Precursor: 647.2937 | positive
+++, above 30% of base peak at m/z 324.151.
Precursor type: [2M+H]+. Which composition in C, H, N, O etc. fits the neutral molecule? C19H18FN3O. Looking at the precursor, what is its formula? C38H37F2N6O2+. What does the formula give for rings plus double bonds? 12. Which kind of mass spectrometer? Bruker timsTOF Pro 2. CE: 20 eV. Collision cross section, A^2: 245.4.
